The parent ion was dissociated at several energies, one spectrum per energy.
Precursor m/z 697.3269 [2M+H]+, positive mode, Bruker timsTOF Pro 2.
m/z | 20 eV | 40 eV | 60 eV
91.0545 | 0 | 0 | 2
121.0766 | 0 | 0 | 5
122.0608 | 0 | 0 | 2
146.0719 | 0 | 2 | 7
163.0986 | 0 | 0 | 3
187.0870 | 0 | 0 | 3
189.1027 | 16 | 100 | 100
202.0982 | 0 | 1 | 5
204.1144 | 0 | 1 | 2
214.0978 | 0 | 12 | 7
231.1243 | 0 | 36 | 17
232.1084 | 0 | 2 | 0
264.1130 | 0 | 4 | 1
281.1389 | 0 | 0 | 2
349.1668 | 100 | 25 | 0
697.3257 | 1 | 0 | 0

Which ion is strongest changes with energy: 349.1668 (C20H21N4O2+) at the low end, 189.1027 (C11H13N2O+) at the high end.
Question: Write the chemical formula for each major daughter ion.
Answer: 349.1668 C20H21N4O2+, 231.1243 C12H15N4O+, 189.1027 C11H13N2O+
Question: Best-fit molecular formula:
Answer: C20H20N4O2
Question: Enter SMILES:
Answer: c1cc(NCc2noc(Cc3ccccc3)n2)ccc1NC(=O)C1CC1
